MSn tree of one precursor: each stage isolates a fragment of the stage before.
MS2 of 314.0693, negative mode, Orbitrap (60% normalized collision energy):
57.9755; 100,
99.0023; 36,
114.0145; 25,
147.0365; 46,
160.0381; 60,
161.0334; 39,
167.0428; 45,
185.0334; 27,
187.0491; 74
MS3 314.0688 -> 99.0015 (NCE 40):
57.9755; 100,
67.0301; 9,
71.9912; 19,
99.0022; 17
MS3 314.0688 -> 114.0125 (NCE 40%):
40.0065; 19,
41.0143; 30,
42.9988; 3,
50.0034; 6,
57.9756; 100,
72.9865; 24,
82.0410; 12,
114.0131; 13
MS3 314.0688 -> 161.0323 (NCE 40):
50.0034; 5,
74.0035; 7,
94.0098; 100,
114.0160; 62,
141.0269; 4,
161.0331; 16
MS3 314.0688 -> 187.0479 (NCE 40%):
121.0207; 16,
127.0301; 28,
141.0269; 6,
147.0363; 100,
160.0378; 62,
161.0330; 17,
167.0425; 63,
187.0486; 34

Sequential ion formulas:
C12H11F3N5S- -(C9H8F3N3)-> C3H3N2S-
C12H11F3N5S- -(C9H7F3N2)-> C3H4N3S-
C12H11F3N5S- -(C6H7N3S)-> C6H4F3N2-
C12H11F3N5S- -(C4H5N3S)-> C8H6F3N2-
{"adduct": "[M-H]-", "formula": "C12H12F3N5S", "smiles": "Cc1nnc(N2CC(Nc3ccc(C(F)(F)F)cn3)C2)s1"}
